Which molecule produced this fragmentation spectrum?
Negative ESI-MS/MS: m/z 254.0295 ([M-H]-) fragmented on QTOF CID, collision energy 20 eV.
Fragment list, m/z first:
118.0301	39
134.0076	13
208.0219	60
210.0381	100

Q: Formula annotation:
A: C14H9NO2S
Q: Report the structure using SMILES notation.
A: N#Cc1ccccc1Sc1ccccc1C(=O)O
